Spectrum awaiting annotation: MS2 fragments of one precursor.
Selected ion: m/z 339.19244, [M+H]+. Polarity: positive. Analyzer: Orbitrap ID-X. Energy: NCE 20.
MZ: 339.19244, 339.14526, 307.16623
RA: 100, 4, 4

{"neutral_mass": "338.1855", "fragments": "307.16623 C17H19N6+", "neutral_losses": "CH4O (methanol) to 307.16623", "formula": "C18H22N6O", "rdbe": "11", "smiles": "COC1CCN(c2nnc(-c3cc(-c4ccccc4)n[nH]3)n2C)CC1", "name": "4-methoxy-1-[4-methyl-5-(3-phenyl-1H-pyrazol-5-yl)-4H-1,2,4-triazol-3-yl]piperidine"}
